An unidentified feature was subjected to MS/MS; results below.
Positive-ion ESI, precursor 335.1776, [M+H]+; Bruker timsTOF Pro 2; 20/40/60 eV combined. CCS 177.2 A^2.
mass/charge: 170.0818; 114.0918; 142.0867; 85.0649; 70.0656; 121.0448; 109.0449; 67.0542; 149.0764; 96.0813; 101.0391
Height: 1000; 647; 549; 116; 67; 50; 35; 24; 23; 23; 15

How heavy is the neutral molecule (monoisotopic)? 334.1693
What's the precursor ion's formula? C18H24FN2O3+
What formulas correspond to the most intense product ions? 170.0818 C8H12NO3+; 142.0867 C7H12NO2+; 114.0918 C6H12NO+
Note: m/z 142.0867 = C7H12NO2+
To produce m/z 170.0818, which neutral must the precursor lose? C10H12FN
Which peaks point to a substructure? 109.0449 = fluorobenzyl
Which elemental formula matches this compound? C18H23FN2O3
Number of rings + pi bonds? 8
Contained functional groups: amide, lactam, alcohol, benzene ring, aryl fluoride
Structure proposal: O=C(CN1CCCCC(O)C1=O)NCC1(c2ccc(F)cc2)CC1
